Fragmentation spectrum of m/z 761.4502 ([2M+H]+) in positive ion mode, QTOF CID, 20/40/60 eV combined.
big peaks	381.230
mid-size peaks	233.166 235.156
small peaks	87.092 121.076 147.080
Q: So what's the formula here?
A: C22H28N4O2
Q: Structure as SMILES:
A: O=C(CCCc1ccccc1)N1CCN(C(=O)C2CCc3cn[nH]c3C2)CC1
